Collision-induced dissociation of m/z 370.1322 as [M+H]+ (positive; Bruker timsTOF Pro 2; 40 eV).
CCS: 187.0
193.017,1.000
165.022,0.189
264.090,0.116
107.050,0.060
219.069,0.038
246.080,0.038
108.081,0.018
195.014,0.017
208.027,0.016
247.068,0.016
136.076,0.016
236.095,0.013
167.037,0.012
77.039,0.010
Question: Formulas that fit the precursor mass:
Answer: C20H20ClN3O2 (+1.4 ppm), C26H15N3 (-4.5 ppm), C13H17ClFN9O (+5.6 ppm), C14H25Cl2N3O4 (+7.3 ppm), C23H16FN3O (-7.6 ppm); 93 CHNOPSFCl formulas within 10 ppm
Question: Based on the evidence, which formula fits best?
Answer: C20H20ClN3O2
Question: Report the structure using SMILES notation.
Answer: CC1(C)CN(Cc2cc(=O)n3cc(Cl)ccc3n2)Cc2ccccc2O1
